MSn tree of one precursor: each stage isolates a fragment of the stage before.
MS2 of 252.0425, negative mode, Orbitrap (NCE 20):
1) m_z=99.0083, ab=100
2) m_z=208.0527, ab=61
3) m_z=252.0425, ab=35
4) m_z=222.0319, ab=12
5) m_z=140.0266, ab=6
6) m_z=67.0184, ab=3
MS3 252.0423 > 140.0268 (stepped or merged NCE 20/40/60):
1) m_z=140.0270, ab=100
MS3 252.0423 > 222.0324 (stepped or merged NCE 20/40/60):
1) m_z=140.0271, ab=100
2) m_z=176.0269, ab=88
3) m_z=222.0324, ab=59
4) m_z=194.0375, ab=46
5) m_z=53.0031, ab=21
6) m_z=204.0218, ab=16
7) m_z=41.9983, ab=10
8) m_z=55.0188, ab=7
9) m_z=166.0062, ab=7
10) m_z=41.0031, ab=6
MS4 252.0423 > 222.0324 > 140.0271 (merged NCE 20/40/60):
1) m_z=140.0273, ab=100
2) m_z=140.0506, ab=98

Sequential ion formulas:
C12H11ClNO3- -(C5H4O3)-> C7H7ClN-
C12H11ClNO3- -(CH2O)-> C11H9ClNO2- -(C4H2O2)-> C7H7ClN-
{"adduct": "[M-H]-", "formula": "C12H12ClNO3", "smiles": "Cc1ccc(Cl)cc1N1CC(C(=O)O)CC1=O"}
